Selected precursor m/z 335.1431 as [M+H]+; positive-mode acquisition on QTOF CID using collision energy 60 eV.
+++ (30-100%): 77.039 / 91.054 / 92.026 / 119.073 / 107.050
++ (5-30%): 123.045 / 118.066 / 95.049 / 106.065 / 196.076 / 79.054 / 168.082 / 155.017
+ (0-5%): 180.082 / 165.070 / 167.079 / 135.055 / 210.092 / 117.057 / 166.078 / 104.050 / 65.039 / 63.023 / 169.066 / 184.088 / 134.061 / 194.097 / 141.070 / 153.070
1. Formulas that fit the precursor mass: C17H22N2O3S (+2.1 ppm), C10H16F6N6 (+5.3 ppm), C17H22F4S (-6.0 ppm); 63 CHNOPSFCl formulas within 10 ppm
2. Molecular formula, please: C17H22N2O3S
3. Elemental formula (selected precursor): C17H23N2O3S+
4. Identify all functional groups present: methoxy, tertiary amine, aniline nitrogen, sulfonamide, benzene ring
5. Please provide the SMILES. COc1ccc(S(=O)(=O)Nc2cc(CN(C)C)ccc2C)cc1
